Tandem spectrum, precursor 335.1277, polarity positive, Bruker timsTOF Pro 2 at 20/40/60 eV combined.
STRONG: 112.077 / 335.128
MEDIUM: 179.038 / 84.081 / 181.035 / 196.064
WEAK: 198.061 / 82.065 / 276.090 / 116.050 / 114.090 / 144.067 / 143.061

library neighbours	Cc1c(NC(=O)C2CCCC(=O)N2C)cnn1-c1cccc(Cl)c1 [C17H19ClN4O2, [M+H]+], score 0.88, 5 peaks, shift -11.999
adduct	[M+H]+
formula	C16H19ClN4O2
fragments	179.038 C9H8ClN2+, 112.077 C6H10NO+, 84.081 C5H10N+
diagnostic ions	84.081 = tetrahydropyridinium (piperidine type)
rdbe	9
smiles	CN1C(=O)CCCC1C(=O)NCc1nc2cccc(Cl)c2n1C
